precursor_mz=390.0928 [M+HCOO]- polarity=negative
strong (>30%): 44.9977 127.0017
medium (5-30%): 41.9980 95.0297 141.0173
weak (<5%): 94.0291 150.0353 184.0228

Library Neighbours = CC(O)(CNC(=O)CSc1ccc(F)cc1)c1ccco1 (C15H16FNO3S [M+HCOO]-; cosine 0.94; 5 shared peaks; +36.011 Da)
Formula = C17H16FN3O2S
Fragments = 141.0173 C7H6FS-; 127.0017 C6H4FS-; 95.0297 C6H4F-; 41.9980 CNO-
Smiles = c1(CNC(=O)CSc2ccc(F)cc2)ccc(-c2ccnn2C)o1
Instrument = Orbitrap ID-X
Collision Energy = NCE 60
